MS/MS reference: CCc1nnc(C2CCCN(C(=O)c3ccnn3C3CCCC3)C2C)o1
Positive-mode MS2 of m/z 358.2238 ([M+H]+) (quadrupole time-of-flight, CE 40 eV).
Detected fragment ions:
95.025|73[C4H3N2O+]  140.118|7[C7H14N3+]  151.087|3[C8H11N2O+]  153.103|100[C8H13N2O+]  163.087|12[C9H11N2O+]  179.118|92[C10H15N2O+]  196.145|63[C10H18N3O+]  247.120|7  290.162|2[C14H20N5O2+]
